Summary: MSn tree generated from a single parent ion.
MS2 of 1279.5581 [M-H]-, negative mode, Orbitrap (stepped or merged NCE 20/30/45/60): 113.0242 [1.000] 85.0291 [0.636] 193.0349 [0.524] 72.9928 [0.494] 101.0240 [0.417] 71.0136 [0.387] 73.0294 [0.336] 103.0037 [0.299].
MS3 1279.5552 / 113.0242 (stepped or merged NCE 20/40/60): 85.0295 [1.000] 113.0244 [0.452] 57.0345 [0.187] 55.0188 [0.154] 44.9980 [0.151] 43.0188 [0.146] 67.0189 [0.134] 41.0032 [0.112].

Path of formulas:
C59H91O30-, minus C54H86O27 gives C5H5O3-
formula: C59H92O30
smiles: CC1OC(OC(=O)C23CCC4(C)C(=CCC5C6(C)CC(O)C(OC7OC(C(=O)O)C(O)C(O)C7O)C(C)(C(=O)O)C6CCC54C)C2CC(C)(C)CC3O)C(OC2OC(C)C(O)C(OC3OCC(O)(CO)C3OC3OC(CO)C(O)C(O)C3O)C2O)C(O)C1O
